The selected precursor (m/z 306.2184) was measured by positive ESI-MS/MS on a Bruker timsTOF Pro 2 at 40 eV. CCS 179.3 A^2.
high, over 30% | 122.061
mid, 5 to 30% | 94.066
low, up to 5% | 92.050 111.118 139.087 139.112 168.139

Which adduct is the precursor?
[M+H]+
Mass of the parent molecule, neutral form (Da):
305.2103
Assign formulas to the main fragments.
122.061 C7H8NO+, 94.066 C6H8N+
Suggest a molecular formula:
C17H27N3O2
In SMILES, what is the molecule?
Cc1c[nH]c(=O)c(CNC(=O)C(CN)C2CCCCCC2)c1
